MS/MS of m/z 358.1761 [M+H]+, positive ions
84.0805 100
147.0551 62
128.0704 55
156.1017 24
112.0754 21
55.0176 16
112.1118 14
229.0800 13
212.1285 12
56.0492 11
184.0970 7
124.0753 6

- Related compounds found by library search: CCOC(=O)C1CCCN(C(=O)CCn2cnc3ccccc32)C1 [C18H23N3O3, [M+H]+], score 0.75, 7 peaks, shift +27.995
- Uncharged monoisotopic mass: 357.1689
- Candidate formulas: C19H23N3O4 (-0.1 ppm), C19H29ClFNS (-1.4 ppm), C14H23F4N3O3 (+3.6 ppm); 28 CHNOPSFCl formulas within 5 ppm
- What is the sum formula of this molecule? C19H23N3O4
- Output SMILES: CCOC(=O)C1CCCN(C(=O)CCn2cnc3ccccc3c2=O)C1
- MS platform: Orbitrap ID-X
- Energy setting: NCE 60%
